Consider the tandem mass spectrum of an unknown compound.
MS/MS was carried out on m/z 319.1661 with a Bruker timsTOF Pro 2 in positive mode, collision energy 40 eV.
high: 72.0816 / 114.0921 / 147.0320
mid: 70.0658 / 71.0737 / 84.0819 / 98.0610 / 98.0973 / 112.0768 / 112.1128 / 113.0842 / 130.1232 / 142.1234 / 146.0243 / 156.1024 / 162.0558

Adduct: [M+H]+
Formula: C17H22N2O4
Rdbe: 8
Smiles: COc1cc(C#N)ccc1OCC(=O)N1CC(C)(C)OCC1C
